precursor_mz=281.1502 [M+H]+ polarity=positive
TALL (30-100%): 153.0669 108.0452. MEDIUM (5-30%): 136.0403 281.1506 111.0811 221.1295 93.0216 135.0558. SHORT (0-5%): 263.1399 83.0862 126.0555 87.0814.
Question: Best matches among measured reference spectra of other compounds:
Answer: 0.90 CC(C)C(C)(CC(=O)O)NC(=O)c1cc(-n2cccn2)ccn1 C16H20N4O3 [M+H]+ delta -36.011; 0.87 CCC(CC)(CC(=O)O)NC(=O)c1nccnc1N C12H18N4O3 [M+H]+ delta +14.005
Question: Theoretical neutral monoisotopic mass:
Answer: 280.1423
Question: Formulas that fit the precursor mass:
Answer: C14H20N2O4 (+2.2 ppm), C9H21ClN6O2 (+5.3 ppm), C8H21N6O3P (+5.9 ppm), C14H20F4O (-7.5 ppm), C14H23ClF2O (+8.5 ppm); 19 CHNOPSFCl formulas within 10 ppm
Question: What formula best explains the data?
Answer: C14H20N2O4
Question: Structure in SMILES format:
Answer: COc1ccnc(C(=O)NC(C)(CC(=O)O)C(C)C)c1
Question: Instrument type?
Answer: Bruker timsTOF Pro 2
Question: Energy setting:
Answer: 20/40/60 eV combined
Question: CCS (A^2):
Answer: 164.0
